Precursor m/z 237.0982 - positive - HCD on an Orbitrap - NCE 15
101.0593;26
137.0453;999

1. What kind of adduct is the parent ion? [M+H]+
2. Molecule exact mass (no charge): 236.0909
3. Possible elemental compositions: C10H12N4O3 (-0.1 ppm), C8H14F2N4S (+0.8 ppm), C10H20O2S2 (+1.9 ppm), C7H13FN4O4 (-4.9 ppm)
4. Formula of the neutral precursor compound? C10H12N4O3
5. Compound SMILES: O=c1nc[nH]c2c1ncn2C1CCC(CO)O1
6. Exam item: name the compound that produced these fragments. didanosine
